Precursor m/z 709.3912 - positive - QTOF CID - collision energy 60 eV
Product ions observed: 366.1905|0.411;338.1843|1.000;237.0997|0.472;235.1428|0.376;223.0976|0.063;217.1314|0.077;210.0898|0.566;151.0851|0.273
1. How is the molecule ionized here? [2M+Na]+
2. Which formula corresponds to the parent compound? C18H25N5O2
3. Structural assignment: C(Cn1nnc(C2(NC(=O)c3ccccc3)CCCC2)n1)C(C)(C)O
